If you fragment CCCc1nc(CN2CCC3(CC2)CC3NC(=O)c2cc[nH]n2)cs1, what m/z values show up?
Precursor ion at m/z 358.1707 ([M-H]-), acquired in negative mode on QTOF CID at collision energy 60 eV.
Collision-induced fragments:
65.0137 3 C3HN2-
67.0306 9 C3H3N2-
92.0258 3 C4H2N3-
94.0187 4
95.0267 3 C4H3N2O-
120.0208 100 C5H2N3O-
121.0282 10 C5H3N3O-
122.0371 5 C5H4N3O-
122.0409 4
161.0565 3
217.1080 3 C11H13N4O-
217.1131 3
Collision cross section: 204.7
